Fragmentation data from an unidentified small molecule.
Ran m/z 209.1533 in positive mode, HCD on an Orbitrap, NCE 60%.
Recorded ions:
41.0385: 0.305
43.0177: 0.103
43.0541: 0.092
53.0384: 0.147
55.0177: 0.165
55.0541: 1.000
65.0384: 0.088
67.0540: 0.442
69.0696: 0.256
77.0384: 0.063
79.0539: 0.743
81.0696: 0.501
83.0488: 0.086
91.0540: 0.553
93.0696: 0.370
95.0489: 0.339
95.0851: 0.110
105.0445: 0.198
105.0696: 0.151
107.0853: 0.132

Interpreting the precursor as [M+H-H2O]+ gives M = 209.1533 + 17.0033, i.e. 226.1566 Da.
Within 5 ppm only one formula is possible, C13H22O3, with an error of -1.4 ppm and RDBE 3.
Fragments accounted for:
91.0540 C7H7+, loss of C6H14O2
81.0696 C6H9+, loss of C7H12O2
79.0539 C6H7+, loss of C7H14O2
67.0540 C5H7+, loss of C8H14O2
55.0541 C4H7+, loss of C9H14O2
How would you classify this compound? Fatty alcohols
The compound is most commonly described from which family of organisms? Streptomycetaceae
The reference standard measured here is (2S)-2-[(6S)-7-hydroxy-6-methyloctyl]-2H-furan-5-one, C13H22O3, CC(O)C(C)CCCCCC1C=CC(=O)O1.
Record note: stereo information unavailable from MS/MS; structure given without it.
